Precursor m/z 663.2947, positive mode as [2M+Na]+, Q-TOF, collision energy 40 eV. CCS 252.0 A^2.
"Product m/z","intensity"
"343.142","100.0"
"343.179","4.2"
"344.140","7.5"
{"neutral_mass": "320.1525", "formula": "C20H20N2O2", "fragments": "343.142 C20H20N2NaO2+"}
